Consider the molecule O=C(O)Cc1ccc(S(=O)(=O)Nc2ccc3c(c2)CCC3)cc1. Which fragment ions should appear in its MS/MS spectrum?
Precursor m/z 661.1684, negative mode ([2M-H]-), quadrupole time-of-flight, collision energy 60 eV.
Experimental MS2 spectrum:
131.074  10 = C9H9N-
154.009  100 = C7H6O2S-
222.129  6
286.090  32 = C16H16NO2S-
330.080  2 = C17H16NO4S-
CCS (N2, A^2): 239.2
